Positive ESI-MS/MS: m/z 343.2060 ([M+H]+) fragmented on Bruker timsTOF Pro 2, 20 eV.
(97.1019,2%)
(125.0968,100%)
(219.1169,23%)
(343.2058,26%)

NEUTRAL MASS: 342.1977
CANDIDATE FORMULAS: C17H30N2O3S (+3.0 ppm), C16H32ClFO4 (+4.1 ppm), C13H30N2O8 (-4.4 ppm); 36 CHNOPSFCl formulas within 10 ppm
FORMULA: C17H30N2O3S
FRAGMENTS: 125.0968 C8H13O+
GROUPS: amide, sulfone, tertiary amine, piperazine
SMILES: CC1(C)C(C(=O)N2CCN(C3CCS(=O)(=O)CC3)CC2)C1(C)C
